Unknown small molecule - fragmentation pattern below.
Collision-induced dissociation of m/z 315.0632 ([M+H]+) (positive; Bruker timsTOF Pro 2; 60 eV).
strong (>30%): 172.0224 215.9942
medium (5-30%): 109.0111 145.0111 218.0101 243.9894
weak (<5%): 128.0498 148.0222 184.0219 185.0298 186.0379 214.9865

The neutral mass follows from [M+H]+ as 315.0632 - 1.0073 = 314.0559 Da.
Accurate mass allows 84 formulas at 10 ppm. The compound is C16H14N2OS2 (+3.7 ppm, 11 rings plus double bonds).
Top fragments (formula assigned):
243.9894 C12H6NOS2+, loss of pyrrolidine (C4H9N)
218.0101 C11H8NS2+, loss of C5H7NO
215.9942 C11H6NS2+, loss of C5H9NO
214.9865 C11H5NS2+, loss of C5H10NO
Proposed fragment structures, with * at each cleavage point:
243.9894 *C(=O)c1ccc(-c2nc3ccccc3s2)s1
218.0101 *c1ccc(-c2nc3ccccc3s2)s1
215.9942 *c1ccc(-c2nc3ccccc3s2)s1
214.9865 *c1ccc(-c2nc3ccccc3s2)s1
All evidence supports C16H14N2OS2 with the connectivity O=C(c1ccc(-c2nc3ccccc3s2)s1)N1CCCC1.
